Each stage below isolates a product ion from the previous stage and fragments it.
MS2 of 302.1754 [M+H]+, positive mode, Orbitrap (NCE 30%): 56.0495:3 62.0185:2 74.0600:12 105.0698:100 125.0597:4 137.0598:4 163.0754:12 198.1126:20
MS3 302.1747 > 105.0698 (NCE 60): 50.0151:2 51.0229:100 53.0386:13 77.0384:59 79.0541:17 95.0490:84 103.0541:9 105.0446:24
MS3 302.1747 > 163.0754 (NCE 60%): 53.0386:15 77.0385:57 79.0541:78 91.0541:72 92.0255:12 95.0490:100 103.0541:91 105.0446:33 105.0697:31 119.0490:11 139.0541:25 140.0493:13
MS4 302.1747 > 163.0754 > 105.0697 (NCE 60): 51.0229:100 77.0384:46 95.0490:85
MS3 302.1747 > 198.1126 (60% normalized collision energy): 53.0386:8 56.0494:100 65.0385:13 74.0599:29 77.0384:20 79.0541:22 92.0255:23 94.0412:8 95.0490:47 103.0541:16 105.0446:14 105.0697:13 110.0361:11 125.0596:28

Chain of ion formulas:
C18H24NO3+ -(C10H15NO3)-> C8H9+
C18H24NO3+ -(C8H13NO)-> C10H11O2+ -(C2H2O2)-> C8H9+
C18H24NO3+ -(C8H8)-> C10H16NO3+
{"formula": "C18H23NO3", "smiles": "COc1cccc(OCC(O)CNC(C)c2ccccc2)c1"}
